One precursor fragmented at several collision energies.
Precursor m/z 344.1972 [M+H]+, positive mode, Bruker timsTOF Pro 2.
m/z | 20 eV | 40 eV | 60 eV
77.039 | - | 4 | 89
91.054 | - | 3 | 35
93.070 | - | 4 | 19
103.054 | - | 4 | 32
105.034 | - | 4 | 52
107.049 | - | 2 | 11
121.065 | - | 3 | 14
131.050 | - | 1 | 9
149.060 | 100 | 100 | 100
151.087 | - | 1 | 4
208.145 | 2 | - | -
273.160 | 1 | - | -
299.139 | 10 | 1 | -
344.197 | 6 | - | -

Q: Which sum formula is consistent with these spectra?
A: C19H25N3O3
Q: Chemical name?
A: N-[(2,3-dihydro-1,4-benzodioxin-5-yl)methyl]-N-ethyl-1-methyl-5-(propan-2-yl)-1H-pyrazole-3-carboxamide
Q: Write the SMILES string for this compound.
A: CCN(Cc1cccc2c1OCCO2)C(=O)c1cc(C(C)C)n(C)n1
